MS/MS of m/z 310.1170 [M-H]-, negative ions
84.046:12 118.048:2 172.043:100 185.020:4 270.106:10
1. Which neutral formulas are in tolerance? C15H16F3N3O (-0.9 ppm), C7H18ClF4N7 (-1.8 ppm), C8H19FN7O3P (-9.1 ppm); 37 CHNOPSFCl formulas within 10 ppm
2. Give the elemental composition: C15H16F3N3O
3. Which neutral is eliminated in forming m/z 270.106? F2H2
4. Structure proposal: C1CCN(CCCNc2cc(C#N)ccc2C(F)(F)F)C1=O
5. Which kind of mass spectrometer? Bruker timsTOF Pro 2
6. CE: 40 eV
7. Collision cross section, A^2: 166.6
